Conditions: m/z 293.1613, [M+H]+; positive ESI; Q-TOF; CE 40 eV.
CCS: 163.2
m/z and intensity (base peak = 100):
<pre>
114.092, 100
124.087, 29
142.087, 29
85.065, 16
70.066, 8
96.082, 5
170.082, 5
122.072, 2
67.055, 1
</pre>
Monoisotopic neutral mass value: 292.1535
Note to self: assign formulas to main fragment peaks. 142.087 C7H12NO2+; 124.087 C6H10N3+; 114.092 C6H12NO+
The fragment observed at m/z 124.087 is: C6H10N3+
Which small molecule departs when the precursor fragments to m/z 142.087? C7H9N3O
Composition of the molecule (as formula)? C14H20N4O3
Count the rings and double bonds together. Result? 7
Candidate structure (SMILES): O=C(CN1CCCCC(O)C1=O)N1CCn2ccnc2C1
Name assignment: 3-hydroxy-1-(2-{5H,6H,7H,8H-imidazo[1,2-a]pyrazin-7-yl}-2-oxoethyl)azepan-2-one
